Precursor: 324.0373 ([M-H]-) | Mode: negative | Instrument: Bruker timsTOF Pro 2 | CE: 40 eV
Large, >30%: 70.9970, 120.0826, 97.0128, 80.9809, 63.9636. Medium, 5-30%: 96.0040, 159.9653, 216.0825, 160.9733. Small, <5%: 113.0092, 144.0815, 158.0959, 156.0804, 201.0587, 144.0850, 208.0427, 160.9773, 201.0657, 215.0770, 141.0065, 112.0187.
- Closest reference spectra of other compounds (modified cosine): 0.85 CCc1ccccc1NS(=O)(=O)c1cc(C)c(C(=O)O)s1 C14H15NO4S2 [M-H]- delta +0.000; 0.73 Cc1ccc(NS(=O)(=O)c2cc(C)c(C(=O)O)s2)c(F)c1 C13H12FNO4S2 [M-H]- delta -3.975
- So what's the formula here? C14H15NO4S2
- The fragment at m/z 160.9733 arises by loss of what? C9H9NO2
- Name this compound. 5-[(2,4-dimethylphenyl)sulfamoyl]-3-methylthiophene-2-carboxylic acid
- What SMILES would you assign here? Cc1ccc(NS(=O)(=O)c2cc(C)c(C(=O)O)s2)c(C)c1
